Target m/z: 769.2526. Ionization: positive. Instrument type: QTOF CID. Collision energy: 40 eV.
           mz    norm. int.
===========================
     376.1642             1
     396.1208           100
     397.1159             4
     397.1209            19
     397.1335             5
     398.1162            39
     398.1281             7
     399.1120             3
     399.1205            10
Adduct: [2M+Na]+
Formula: C18H20ClN5O2
